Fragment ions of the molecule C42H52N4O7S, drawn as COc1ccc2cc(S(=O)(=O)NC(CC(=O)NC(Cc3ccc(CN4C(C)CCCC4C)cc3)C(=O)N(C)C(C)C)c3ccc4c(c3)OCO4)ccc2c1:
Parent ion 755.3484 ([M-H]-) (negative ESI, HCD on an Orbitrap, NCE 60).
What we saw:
313.1908		1.000
97.0165		0.567
96.0087		0.549
201.0789		0.293
157.0656		0.273
110.0971		0.255
143.0502		0.139
157.0529		0.126
221.0285		0.113
58.0295		0.106
